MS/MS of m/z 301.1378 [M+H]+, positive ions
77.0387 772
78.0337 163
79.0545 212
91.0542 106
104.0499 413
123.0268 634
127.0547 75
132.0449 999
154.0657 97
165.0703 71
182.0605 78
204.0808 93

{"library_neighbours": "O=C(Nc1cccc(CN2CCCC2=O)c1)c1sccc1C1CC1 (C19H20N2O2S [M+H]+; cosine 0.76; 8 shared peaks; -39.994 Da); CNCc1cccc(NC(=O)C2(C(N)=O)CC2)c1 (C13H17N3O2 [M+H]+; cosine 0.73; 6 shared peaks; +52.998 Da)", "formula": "C17H20N2OS", "fragments": "132.0449 C8H6NO+; 123.0268 C7H7S+; 104.0499 C7H6N+; 91.0542 C7H7+; 79.0545 C6H7+; 77.0387 C6H5+", "diagnostic_ions": "91.0542 = benzyl/tropylium; 77.0387 = phenyl", "smiles": "CN(C)Cc1cccc(NC(=O)c2sccc2C2CC2)c1", "instrument": "Bruker timsTOF Pro 2", "collision_energy": "60 eV", "ccs": "178.0"}
